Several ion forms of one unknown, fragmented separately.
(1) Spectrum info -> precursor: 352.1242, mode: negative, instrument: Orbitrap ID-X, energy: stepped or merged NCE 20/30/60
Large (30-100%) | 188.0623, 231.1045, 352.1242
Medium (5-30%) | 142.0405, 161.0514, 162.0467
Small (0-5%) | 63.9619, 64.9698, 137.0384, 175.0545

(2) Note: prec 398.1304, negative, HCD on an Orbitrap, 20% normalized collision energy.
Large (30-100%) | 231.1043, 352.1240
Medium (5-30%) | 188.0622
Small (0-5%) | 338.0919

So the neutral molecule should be 353.1315 from 352.1242 as [M-H]-; 353.1322 from 398.1304 as [M+HCOO]-.
Formula	C15H20FN5O2S
Fragments	from the [M+HCOO]- precursor, 352.1240 C15H19FN5O2S-
Smiles	O=S(=O)(NC(C)C)N1CCN(c2ncnc3c(F)cccc23)CC1
